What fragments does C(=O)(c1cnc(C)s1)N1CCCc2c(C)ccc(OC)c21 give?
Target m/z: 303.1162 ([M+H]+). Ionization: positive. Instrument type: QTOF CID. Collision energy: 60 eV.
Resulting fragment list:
strong (>30%): 91.054 [C7H7+] 103.054 [C8H7+] 105.070 [C8H9+] 117.058 [C8H7N+] 118.065 [C8H8N+] 120.081 [C8H10N+] 130.066 [C9H8N+] 132.081 [C9H10N+] 133.053 [C8H7NO+] 133.089 [C9H11N+] 144.081 [C10H10N+] 146.060 [C9H8NO+] 148.076 [C9H10NO+] 160.076 [C10H10NO+] 161.048 [C9H7NO2+] 161.084 [C10H11NO+] 174.055 [C10H8NO2+] 176.071 [C10H10NO2+] 188.070 [C11H10NO2+] 189.079 [C11H11NO2+]
Collision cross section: 169.3
